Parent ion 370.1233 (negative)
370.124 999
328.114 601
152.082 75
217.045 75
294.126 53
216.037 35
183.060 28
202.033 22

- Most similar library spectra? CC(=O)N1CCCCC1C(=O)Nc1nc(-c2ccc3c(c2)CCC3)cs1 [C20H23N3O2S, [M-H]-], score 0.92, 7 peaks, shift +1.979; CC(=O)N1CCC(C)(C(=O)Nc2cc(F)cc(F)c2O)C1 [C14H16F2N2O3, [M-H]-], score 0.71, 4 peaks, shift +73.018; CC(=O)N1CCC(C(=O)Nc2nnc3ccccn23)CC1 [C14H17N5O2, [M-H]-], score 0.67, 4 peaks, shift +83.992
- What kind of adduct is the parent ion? [M-H]-
- Calc. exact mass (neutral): 371.1304
- Which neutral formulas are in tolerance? C19H21N3O3S (+0.6 ppm), C17H23F2N3S2 (+1.2 ppm), C17H23FNO5P (+2.1 ppm), C24H18FNO2 (-4.3 ppm), C21H19F2NO3 (-7.3 ppm); 92 CHNOPSFCl formulas within 10 ppm
- Which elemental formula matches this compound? C19H21N3O3S
- For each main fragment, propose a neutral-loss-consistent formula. 328.114 C17H18N3O2S-, 217.045 C11H9N2OS-, 216.037 C11H8N2OS-
- Assigned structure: CC(=O)N1CCCCC1C(=O)Nc1nc(-c2ccc3c(c2)CCO3)cs1
- Which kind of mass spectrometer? Bruker timsTOF Pro 2
- Energy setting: 20/40/60 eV combined
- Collision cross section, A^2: 199.9
